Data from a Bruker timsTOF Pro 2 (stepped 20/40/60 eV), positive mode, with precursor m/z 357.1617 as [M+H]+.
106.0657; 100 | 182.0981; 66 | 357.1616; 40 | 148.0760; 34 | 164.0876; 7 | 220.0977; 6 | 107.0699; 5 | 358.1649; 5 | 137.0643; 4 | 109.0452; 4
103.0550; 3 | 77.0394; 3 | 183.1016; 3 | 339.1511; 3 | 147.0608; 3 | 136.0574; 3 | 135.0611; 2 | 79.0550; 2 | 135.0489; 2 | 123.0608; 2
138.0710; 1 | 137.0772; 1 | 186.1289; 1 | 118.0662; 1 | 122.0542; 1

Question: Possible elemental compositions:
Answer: C21H25O3P (+0.8 ppm), C20H21FN2O3 (+2.3 ppm), C14H23F3N2O5 (-4.2 ppm); 70 CHNOPSFCl formulas within 10 ppm
Question: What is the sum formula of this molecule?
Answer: C20H21FN2O3
Question: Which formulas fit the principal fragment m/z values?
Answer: 220.0977 C12H14NO3+; 182.0981 C10H13FNO+; 164.0876 C10H11FN+; 148.0760 C9H10NO+; 106.0657 C7H8N+
Question: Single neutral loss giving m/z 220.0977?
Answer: C8H8FN
Question: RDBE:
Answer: 11
Question: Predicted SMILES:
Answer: CC(=O)Nc1ccc(CC(=O)N2CCOC(c3ccc(F)cc3)C2)cc1
